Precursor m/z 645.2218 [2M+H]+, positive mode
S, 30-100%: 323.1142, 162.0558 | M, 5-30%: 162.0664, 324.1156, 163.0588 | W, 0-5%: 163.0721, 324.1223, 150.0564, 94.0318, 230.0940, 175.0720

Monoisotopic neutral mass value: 322.1066. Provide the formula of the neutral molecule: C17H14N4O3. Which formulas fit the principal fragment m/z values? 323.1142 C17H15N4O3+; 162.0664 C8H8N3O+; 162.0558 C9H8NO2+. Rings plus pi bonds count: 13. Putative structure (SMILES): Cc1oc(-c2ccco2)nc1COc1cccc(-n2cncn2)c1. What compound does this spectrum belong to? 1-(3-{[2-(furan-2-yl)-5-methyl-1,3-oxazol-4-yl]methoxy}phenyl)-1H-1,2,4-triazole. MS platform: Bruker timsTOF Pro 2. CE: 20/40/60 eV combined. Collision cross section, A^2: 236.1.
